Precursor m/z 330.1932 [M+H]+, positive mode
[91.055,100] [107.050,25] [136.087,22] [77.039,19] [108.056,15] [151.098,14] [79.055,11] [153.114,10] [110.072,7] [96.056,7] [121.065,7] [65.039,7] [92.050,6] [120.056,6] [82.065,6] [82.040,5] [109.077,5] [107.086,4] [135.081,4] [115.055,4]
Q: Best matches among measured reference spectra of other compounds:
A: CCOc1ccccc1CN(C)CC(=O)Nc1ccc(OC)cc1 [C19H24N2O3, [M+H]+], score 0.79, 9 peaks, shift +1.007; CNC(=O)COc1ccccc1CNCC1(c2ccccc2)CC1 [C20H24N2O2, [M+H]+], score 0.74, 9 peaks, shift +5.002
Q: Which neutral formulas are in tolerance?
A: C12H26F3N5S (-0.5 ppm), C14H24FN5O3 (-1.2 ppm), C17H23N5O2 (+2.3 ppm), C9H28ClN9S (-5.4 ppm), C14H27N5O2S (-8.0 ppm); 27 CHNOPSFCl formulas within 10 ppm
Q: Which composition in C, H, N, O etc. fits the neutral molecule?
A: C17H23N5O2
Q: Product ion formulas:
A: 153.114 C7H13N4+, 151.098 C7H11N4+, 136.087 C7H10N3+, 108.056 C5H6N3+, 107.050 C7H7O+, 91.055 C7H7+, 79.055 C6H7+, 77.039 C6H5+
Q: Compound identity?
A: N-[(2-ethoxyphenyl)methyl]-4-(4H-1,2,4-triazol-3-yl)piperidine-1-carboxamide
Q: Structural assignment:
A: CCOc1ccccc1CNC(=O)N1CCC(c2nnc[nH]2)CC1
Q: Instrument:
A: Bruker timsTOF Pro 2
Q: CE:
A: 60 eV
Q: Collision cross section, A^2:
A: 182.3
